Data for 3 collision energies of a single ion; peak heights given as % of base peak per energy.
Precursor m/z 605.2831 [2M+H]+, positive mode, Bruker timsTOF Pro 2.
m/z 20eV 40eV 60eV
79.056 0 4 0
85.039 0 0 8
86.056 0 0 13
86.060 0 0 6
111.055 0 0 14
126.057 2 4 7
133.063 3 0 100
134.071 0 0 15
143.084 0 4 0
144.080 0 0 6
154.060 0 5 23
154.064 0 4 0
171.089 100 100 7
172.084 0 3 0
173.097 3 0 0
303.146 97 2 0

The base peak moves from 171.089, C6H11N4O2+, at the lowest energy to 133.063, C9H9O+, at the highest.
fragments: 303.146 C15H19N4O3+; 171.089 C6H11N4O2+; 154.060 C6H8N3O2+; 133.063 C9H9O+; 111.055 C5H7N2O+
formula: C15H18N4O3
smiles: COCCn1cc(C(=O)NC2CCc3c(O)cccc32)nn1
